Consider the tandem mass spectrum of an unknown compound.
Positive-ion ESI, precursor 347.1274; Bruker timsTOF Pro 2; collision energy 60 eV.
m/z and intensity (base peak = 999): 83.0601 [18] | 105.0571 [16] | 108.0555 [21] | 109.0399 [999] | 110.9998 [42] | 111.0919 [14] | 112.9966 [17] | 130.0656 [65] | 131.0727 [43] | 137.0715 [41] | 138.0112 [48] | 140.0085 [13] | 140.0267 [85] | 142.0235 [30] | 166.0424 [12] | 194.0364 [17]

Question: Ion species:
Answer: [M+H]+
Question: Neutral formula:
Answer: C17H19ClN4O2
Question: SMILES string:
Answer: CCn1nc(C)cc1C(=O)NC1CCN(c2cccc(Cl)c2)C1=O
Question: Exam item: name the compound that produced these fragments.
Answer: N-[1-(3-chlorophenyl)-2-oxopyrrolidin-3-yl]-1-ethyl-3-methyl-1H-pyrazole-5-carboxamide
